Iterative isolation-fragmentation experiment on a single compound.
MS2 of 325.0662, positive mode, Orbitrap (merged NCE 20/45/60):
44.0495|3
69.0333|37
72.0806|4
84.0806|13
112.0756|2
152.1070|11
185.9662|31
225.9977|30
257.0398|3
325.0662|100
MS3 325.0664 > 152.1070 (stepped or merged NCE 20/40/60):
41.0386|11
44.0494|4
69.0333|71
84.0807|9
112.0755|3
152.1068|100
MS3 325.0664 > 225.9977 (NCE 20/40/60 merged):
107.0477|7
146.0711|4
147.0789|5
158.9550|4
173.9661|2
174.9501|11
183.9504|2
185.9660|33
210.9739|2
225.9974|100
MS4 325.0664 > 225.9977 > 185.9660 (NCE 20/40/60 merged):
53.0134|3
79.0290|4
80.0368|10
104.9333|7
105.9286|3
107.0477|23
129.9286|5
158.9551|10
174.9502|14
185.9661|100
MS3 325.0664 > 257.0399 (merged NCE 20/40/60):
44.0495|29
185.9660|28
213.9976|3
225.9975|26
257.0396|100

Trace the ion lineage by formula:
C13H18BrN4O+ -(C4H4BrN3)-> C9H14NO+
C13H18BrN4O+ -(C5H9NO)-> C8H9BrN3+ -(C3H4)-> C5H5BrN3+
C13H18BrN4O+ -(C4H4O)-> C9H14BrN4+
Q: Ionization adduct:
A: [M+H]+
Q: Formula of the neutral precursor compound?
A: C13H17BrN4O
Q: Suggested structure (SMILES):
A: C1C(CN(C)C(=O)C2CC2)CN1c1ncc(Br)cn1
